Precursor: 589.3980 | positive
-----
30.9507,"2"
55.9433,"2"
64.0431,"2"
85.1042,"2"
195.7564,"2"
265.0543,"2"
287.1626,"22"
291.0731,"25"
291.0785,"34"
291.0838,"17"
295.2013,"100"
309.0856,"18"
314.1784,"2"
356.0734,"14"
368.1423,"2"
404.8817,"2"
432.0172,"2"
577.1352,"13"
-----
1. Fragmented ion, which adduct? [2M+H]+
2. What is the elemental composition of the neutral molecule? C16H26N2O3
3. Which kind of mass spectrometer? Bruker timsTOF Pro 2
4. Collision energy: 20 eV
5. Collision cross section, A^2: 227.4
